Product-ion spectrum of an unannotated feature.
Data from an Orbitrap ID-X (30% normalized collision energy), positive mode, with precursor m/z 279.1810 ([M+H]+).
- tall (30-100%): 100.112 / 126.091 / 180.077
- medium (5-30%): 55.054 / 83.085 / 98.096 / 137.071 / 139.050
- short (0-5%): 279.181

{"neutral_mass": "278.1743", "precursor_ion": "C14H23N4O2+", "fragments": "180.077 C8H10N3O2+, 126.091 C7H12NO+, 100.112 C6H14N+", "formula": "C14H22N4O2", "rdbe": "6", "groups": "urea", "smiles": "C1CCCCCN1C(=O)NC1CC(c2nnc(C)o2)C1"}
